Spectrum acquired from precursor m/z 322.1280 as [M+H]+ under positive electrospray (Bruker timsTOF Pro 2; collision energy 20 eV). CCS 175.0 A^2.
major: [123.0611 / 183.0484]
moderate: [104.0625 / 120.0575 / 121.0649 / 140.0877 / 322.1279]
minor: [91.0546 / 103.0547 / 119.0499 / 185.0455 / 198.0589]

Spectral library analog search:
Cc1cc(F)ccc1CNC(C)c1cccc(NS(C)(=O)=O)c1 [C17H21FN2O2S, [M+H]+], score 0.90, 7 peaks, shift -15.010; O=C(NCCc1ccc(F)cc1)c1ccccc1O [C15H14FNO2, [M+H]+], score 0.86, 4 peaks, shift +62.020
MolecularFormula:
C17H20FNO2S
Main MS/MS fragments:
183.0484 C9H11O2S+; 140.0877 C8H11FN+; 123.0611 C8H8F+; 104.0625 C8H8+; 91.0546 C7H7+
Single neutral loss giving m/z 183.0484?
C8H10FN
Putative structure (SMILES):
O=S(C)(=O)CC(NCc1ccc(C)c(F)c1)c1ccccc1
